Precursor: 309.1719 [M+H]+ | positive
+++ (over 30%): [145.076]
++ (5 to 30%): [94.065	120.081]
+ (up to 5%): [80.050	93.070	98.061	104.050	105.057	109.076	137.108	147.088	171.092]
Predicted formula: C18H20N4O. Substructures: amide, benzene ring, imidazole. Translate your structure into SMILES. c1cccc(-c2nccn2C(C)C(=O)NCCn2cccc2)c1. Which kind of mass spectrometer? Bruker timsTOF Pro 2. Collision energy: 40 eV. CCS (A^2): 171.4.
